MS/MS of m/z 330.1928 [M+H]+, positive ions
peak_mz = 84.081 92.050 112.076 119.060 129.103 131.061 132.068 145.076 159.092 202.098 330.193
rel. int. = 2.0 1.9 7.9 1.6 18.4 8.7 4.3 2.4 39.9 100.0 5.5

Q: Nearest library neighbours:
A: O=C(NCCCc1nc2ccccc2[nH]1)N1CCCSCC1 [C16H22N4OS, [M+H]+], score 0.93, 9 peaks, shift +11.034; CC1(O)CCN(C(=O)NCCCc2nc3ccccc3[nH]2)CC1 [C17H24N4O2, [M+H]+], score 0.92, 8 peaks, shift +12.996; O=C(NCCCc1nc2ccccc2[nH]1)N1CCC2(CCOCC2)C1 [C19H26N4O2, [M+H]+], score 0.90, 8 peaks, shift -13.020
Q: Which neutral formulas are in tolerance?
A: C17H23N5O2 (+1.1 ppm), C13H28FNO7 (+1.6 ppm), C9H27N7O4S (+3.0 ppm), C17H28FNO2S (+9.3 ppm), C12H21F2N9 (-9.9 ppm); 27 CHNOPSFCl formulas within 10 ppm
Q: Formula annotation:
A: C17H23N5O2
Q: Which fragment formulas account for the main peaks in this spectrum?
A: 202.098 C11H12N3O+, 159.092 C10H11N2+, 131.061 C8H7N2+, 129.103 C6H13N2O+, 112.076 C6H10NO+
Q: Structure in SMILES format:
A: NC(=O)C1CCN(C(=O)NCCCc2nc3ccccc3[nH]2)CC1
Q: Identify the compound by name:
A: N1-[3-(1H-1,3-benzodiazol-2-yl)propyl]piperidine-1,4-dicarboxamide
Q: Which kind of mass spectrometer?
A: Bruker timsTOF Pro 2
Q: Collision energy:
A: 20/40/60 eV combined
Q: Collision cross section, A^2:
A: 179.7
